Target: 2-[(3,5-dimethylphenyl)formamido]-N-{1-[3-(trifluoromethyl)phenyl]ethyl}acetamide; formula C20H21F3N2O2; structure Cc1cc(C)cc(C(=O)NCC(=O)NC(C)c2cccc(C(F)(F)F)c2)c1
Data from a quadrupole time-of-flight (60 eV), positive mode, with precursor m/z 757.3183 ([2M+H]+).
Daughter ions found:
{"peaks": [[105.0699, 4, "C8H9+"], [133.0656, 100], [162.0919, 12, "C10H12NO+"], [173.0592, 7, "C11H9O2+"], [194.0975, 6, "C11H13FNO+"]]}
